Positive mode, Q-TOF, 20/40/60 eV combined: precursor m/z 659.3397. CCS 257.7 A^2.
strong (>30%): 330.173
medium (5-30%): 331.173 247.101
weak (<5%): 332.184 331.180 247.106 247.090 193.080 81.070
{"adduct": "[2M+H]+", "formula": "C17H20FN5O", "smiles": "O=C(c1ccncc1F)N1CCCCC1c1nnc2n1CCCC2", "name": "3-fluoro-4-(2-{5H,6H,7H,8H-[1,2,4]triazolo[4,3-a]pyridin-3-yl}piperidine-1-carbonyl)pyridine"}
